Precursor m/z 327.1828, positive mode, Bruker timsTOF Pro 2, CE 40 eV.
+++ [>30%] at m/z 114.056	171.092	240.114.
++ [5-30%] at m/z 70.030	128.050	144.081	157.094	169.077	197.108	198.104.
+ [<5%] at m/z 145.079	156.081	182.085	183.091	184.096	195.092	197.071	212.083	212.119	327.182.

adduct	[M+H]+
formula	C18H22N4O2
smiles	O=C(N1CCOCC1)N1CCN(c2ccc3ccccc3n2)CC1
name	2-[4-(morpholine-4-carbonyl)piperazin-1-yl]quinoline
